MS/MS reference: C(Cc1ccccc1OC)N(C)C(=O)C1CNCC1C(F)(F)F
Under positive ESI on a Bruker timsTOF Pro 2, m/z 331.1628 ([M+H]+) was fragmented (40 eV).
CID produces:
s above 30% of base peak: 138.054, 135.081
m 5-30%: 166.049, 137.022, 105.071
w below 5%: 302.138, 178.124, 166.124, 120.058, 103.055, 98.041, 79.055
